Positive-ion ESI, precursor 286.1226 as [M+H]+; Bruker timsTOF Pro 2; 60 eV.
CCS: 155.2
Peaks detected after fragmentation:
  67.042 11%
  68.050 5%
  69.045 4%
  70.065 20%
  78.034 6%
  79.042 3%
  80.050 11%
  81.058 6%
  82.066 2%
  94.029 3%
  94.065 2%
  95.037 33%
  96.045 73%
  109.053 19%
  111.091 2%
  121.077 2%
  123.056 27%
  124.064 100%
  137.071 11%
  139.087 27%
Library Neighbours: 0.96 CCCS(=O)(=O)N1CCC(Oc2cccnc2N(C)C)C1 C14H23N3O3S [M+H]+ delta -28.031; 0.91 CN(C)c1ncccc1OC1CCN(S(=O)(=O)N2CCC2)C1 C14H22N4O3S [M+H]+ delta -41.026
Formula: C12H19N3O3S
Name: 3-{[(3S)-1-methanesulfonylpyrrolidin-3-yl]oxy}-N,N-dimethylpyridin-2-amine
Smiles: CN(C)c1ncccc1OC1CCN(S(C)(=O)=O)C1
